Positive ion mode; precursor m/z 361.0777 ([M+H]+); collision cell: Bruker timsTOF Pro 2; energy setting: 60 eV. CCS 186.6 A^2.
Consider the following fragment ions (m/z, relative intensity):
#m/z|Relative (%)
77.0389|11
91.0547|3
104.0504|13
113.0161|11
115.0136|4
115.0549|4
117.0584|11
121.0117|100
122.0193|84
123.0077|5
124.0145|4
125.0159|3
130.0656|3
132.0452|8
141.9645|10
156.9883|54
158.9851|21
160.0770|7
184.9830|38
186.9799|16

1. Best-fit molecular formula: C18H17ClN2O2S
2. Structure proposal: CSc1ccc(Cl)c(C(=O)Nc2cccc(N3CCCC3=O)c2)c1
